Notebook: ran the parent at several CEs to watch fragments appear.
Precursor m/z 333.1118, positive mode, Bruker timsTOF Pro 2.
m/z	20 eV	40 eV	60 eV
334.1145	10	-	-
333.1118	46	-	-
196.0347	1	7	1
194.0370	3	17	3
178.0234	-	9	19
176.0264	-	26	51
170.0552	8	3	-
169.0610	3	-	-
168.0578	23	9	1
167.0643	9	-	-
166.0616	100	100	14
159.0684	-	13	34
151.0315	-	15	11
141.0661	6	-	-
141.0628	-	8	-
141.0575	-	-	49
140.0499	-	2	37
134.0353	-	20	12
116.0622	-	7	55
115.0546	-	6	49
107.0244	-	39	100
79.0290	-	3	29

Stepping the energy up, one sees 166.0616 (C7H8N3O2+) lose its lead to 107.0244 (C5H3N2O+).
{"adduct": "[M+H]+", "fragments": "194.0370 C10H9ClNO+, 176.0264 C10H7ClN+, 166.0616 C7H8N3O2+, 151.0315 C9H8Cl+, 141.0575 C10H7N+, 140.0499 C10H6N+, 134.0353 C6H4N3O+, 116.0622 C9H8+", "formula": "C16H17ClN4O2", "smiles": "COCc1cc(NC(=O)N2CCc3cc(Cl)ccc3C2)ncn1"}
